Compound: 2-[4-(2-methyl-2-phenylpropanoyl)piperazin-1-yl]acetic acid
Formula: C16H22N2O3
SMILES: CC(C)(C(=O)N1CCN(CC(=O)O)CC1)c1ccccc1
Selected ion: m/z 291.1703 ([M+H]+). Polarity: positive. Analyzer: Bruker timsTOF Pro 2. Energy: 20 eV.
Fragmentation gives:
mz Abundance annotation
91.055 0.06
119.086 1.00 C9H11+
145.098 0.20 C6H13N2O2+
291.171 0.24 C16H23N2O3+
